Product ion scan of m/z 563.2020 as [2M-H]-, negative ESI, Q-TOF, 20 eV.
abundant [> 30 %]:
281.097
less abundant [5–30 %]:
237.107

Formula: C13H18N2O3S
Smiles: CC1(C)C(C(=O)NCc2nc(C(=O)O)cs2)C1(C)C
